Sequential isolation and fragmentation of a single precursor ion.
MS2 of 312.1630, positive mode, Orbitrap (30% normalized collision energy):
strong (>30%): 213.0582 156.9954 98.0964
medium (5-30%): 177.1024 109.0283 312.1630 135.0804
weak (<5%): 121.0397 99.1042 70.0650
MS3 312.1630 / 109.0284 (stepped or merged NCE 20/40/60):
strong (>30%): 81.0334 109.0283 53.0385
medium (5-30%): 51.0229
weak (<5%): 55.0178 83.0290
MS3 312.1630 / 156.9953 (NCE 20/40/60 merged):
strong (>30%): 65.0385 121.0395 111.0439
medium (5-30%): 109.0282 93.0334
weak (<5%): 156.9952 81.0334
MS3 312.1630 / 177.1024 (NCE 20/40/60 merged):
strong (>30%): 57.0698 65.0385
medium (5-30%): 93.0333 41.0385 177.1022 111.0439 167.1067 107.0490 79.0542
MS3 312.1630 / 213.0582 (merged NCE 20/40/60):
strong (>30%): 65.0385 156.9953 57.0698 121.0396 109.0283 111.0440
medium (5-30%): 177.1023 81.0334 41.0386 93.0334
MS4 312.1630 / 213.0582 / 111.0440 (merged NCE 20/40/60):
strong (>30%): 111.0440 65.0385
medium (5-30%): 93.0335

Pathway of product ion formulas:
C16H26NO3S+, minus C10H21N gives C6H5O3S+
C16H26NO3S+, minus C6H13N gives C10H13O3S+
{"adduct": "[M+H]+", "formula": "C16H25NO3S", "smiles": "CCCCOc1ccc(S(=O)(=O)N2CCCCCC2)cc1"}
